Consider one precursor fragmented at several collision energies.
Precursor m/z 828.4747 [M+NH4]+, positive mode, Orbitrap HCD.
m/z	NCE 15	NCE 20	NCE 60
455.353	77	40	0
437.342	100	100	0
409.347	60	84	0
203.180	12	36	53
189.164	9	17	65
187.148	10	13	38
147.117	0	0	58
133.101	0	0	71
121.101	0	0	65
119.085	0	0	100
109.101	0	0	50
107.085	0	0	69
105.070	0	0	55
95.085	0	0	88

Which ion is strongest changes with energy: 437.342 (C30H45O2+) at the low end, 119.085 (C9H11+) at the high end.
What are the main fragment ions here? 455.353 C30H47O3+, 437.342 C30H45O2+, 409.347 C29H45O+, 203.180 C15H23+, 189.164 C14H21+, 187.148 C14H19+, 147.117 C11H15+, 133.101 C10H13+. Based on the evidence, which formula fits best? C42H66O15. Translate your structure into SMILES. CC1(C)CCC2(C(=O)OC3OC(CO)C(O)C(O)C3O)CCC3(C)C(=CCC4C5(C)CC(O)C(OC6OC(C(=O)O)C(O)C(O)C6O)C(C)(C)C5CCC43C)C2C1.
